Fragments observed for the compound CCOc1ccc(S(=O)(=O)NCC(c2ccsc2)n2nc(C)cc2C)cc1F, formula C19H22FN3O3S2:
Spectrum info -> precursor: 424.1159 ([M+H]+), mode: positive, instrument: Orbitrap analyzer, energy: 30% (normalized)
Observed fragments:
<p m="125.0291" h="100"/>
<p m="97.0758" h="99"/>
<p m="203.0170" h="86"/>
<p m="328.0464" h="16"/>
<p m="124.0213" h="7"/>
<p m="167.0613" h="4"/>
<p m="187.0220" h="4"/>
<p m="174.9858" h="4"/>
<p m="155.0498" h="2"/>
<p m="127.0187" h="2"/>
<p m="140.0162" h="2"/>
<p m="169.9726" h="2"/>
